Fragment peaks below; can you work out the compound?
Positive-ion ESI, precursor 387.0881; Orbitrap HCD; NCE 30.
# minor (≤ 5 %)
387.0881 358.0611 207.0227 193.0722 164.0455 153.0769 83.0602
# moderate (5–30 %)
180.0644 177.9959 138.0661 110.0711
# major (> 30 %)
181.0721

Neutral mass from [M+H]+: 387.0881 - 1.0073 = 386.0808 Da.
My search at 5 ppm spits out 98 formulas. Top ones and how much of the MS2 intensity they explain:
C13H15FN6O5S -0.1 ppm, 100%
C15H12FN8O2P +0.9 ppm, 100%
C13H12F6N4O3 -1.4 ppm, 100%
C14H19N4O5PS -1.4 ppm, 100%
C16H14N6O4S +2.8 ppm, 100%
Coverage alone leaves C16H14N6O4S and C13H12F6N4O3 tied. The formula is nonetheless C16H14N6O4S (+2.8 ppm, RDBE 13).
Formulas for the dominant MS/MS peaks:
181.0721 C7H9N4O2+, loss of C9H6N2O2S
177.9959 C8H4NO2S+, loss of C8H11N5O2
164.0455 C7H6N3O2+, loss of C9H9N3O2S
138.0661 C6H8N3O+, loss of C10H7N3O3S
110.0711 C5H8N3+, loss of C11H7N3O4S
83.0602 C4H7N2+, loss of C12H8N4O4S
Conclusion: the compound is c1(C2(CNC(=O)c3cc4cc[nH]c(=O)c4s3)NC(=O)NC2=O)nccn1C, formula C16H14N6O4S.
